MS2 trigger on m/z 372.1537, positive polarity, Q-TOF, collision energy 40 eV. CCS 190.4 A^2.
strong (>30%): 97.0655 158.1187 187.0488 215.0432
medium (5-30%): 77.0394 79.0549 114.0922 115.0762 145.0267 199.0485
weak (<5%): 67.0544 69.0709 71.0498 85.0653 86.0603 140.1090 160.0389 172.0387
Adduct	[M+H]+
Formula	C17H20F3N3O3
Fragments	215.0432 C9H6F3N2O+; 199.0485 C9H6F3N2+; 187.0488 C8H6F3N2+; 158.1187 C8H16NO2+; 97.0655 C6H9O+
Smiles	CN(Cc1nc(-c2ccc(C(F)(F)F)cc2)no1)C1(CO)CCOCC1
